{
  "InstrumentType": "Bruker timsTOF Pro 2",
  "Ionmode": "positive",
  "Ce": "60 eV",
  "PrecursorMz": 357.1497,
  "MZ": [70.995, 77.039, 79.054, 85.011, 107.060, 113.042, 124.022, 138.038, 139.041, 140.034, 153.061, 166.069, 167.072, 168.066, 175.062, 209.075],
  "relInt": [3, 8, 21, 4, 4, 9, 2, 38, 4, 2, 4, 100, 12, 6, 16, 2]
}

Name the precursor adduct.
[M+H]+
What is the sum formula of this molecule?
C17H20N6OS
Can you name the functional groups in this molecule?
amide, thiazole, pyrimidine
Compound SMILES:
Cc1cc(C)n2nc(C(=O)NCCc3nc4c(s3)CCCC4)nc2n1
